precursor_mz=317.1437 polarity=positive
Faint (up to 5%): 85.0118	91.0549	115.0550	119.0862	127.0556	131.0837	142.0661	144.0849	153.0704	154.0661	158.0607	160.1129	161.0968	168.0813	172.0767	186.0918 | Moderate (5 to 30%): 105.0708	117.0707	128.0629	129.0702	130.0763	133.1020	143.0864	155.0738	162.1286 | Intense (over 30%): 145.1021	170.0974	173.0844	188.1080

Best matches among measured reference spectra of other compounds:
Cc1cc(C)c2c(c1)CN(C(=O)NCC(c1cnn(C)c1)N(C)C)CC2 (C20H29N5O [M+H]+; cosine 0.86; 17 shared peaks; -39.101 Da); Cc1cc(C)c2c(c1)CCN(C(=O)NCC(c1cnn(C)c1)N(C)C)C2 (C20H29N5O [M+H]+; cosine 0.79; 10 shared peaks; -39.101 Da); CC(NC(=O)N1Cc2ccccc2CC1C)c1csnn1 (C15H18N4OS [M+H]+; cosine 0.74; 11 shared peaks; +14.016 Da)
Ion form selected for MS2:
[M+H]+
Candidate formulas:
C12H23ClF2N2O3 (-0.3 ppm), C16H20N4OS (+2.0 ppm), C12H25FO6S (+2.6 ppm), C18H21ClN2O (+6.9 ppm), C10H20ClF3N6 (-8.2 ppm); 43 CHNOPSFCl formulas within 10 ppm
Give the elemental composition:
C16H20N4OS
Which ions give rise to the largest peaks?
188.1080 C12H14NO+; 170.0974 C12H12N+; 145.1021 C11H13+
Ring/double-bond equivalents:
9
Molecular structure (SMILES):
Cc1cc(C)c2c(c1)CN(C(=O)NC(C)c1csnn1)CC2
Instrument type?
Bruker timsTOF Pro 2
Collision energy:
40 eV
Collision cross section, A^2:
178.0
